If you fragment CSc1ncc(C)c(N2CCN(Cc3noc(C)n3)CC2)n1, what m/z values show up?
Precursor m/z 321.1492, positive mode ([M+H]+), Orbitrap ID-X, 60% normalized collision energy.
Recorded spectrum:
[82.0648,20] [C5H8N+]
[136.0866,22] [C7H10N3+]
[139.0321,14] [C6H7N2S+]
[155.0634,10]
[166.0432,16] [C7H8N3S+]
[167.0637,11] [C8H11N2S+]
[182.0745,100] [C8H12N3S+]
[208.0902,42] [C10H14N3S+]
